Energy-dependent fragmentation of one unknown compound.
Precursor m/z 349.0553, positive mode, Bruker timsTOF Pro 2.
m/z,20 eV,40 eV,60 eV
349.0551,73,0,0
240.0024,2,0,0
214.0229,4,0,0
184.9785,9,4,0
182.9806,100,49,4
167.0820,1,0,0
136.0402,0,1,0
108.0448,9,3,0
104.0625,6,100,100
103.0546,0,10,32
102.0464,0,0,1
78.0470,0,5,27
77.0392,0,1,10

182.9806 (C8H8Br+) dominates at low energy and 104.0625 (C8H8+) at high energy.
Q: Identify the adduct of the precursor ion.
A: [M+H]+
Q: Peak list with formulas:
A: 182.9806 C8H8Br+; 104.0625 C8H8+; 103.0546 C8H7+; 78.0470 C6H6+
Q: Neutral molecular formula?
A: C16H17BrN2O2
Q: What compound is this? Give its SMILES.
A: CN(CCc1ccc(Br)cc1)C(=O)c1cc(C2CC2)no1
